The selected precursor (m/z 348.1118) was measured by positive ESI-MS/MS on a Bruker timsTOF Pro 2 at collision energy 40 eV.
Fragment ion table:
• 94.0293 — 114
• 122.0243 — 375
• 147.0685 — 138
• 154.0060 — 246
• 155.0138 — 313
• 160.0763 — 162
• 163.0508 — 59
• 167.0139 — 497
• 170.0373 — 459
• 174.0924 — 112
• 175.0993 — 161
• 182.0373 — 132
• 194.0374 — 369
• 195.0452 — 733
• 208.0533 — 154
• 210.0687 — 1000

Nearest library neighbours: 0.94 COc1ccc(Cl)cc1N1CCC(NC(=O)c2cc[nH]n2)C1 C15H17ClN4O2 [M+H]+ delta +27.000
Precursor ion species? [M+H]+
Based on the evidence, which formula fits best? C17H18ClN3O3
Precursor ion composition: C17H19ClN3O3+
Substructures: amide; methoxy; aniline nitrogen; benzene ring; pyridine; pyrrolidine; aryl chloride
In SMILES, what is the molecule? COc1ccc(Cl)cc1N1CCC(NC(=O)c2cc[nH]c(=O)c2)C1
